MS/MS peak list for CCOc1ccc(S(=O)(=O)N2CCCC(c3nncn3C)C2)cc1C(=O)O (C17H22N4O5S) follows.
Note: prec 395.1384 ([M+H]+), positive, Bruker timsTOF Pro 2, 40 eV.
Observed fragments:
83.073:14% "C5H9N+"
84.056:9% "C3H6N3+"
110.072:17% "C5H8N3+"
121.030:7% "C7H5O2+"
131.050:16% "C9H7O+"
136.088:13% "C7H10N3+"
137.025:9% "C7H5O3+"
138.103:12% "C7H12N3+"
147.045:23% "C9H7O2+"
165.055:10% "C9H9O3+"
165.114:12% "C8H13N4+"
195.012:34% "C9H7O3S+"
229.075:21% "C8H13N4O2S+"
359.117:18% "C17H19N4O3S+"
377.128:100% "C17H21N4O4S+"
Ion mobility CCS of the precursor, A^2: 193.4
